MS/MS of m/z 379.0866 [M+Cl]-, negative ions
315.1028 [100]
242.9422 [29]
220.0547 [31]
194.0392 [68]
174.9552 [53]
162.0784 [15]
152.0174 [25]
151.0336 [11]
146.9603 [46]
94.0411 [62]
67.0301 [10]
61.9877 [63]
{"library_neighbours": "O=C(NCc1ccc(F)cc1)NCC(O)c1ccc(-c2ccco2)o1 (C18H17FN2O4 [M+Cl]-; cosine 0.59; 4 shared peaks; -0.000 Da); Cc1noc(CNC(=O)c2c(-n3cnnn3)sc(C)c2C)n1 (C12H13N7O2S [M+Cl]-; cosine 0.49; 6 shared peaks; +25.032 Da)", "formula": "C14H16N8OS", "smiles": "Cc1sc(-n2cnnn2)c(C(=O)NCCNc2ncccn2)c1C", "instrument": "Orbitrap ID-X, MSn scans merged into one pseudo-MS2", "collision_energy": "stepped or merged NCE 15/20/40/60"}
